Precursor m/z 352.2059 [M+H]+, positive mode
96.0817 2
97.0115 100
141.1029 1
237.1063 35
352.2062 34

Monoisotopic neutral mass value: 351.1980. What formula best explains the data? C18H29N3O2S. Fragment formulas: 237.1063 C12H17N2OS+; 97.0115 C5H5S+. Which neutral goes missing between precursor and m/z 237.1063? C6H13NO. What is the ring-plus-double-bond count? 6. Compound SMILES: CC1CC(NC(=O)NCC2CCN(Cc3cccs3)CC2)CCO1. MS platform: Bruker timsTOF Pro 2. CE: stepped 20/40/60 eV. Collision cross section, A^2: 188.7.
